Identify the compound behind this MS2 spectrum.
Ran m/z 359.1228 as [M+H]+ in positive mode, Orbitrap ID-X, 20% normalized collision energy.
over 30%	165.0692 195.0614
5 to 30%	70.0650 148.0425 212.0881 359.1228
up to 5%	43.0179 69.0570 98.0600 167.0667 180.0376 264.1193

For [M+H]+ the neutral molecule weighs 359.1228 - 1.0073 = 358.1155.
Formula: C16H20F2N2O3S, -2.1 ppm, RDBE 7 (one of 48 candidates at 5 ppm).
Fragment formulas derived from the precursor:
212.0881 C11H12F2NO+, loss of C5H9NO2S
195.0614 C11H9F2O+, loss of C5H12N2O2S
167.0667 C10H9F2+, loss of C6H12N2O3S
165.0692 C5H13N2O2S+, loss of C11H8F2O
148.0425 C5H10NO2S+, loss of C11H11F2NO
70.0650 C4H8N+, loss of C12H13F2NO3S
In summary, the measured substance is CC1(c2ccc(F)c(F)c2)CC1C(=O)NC1CC(NS(C)(=O)=O)C1, of composition C16H20F2N2O3S.
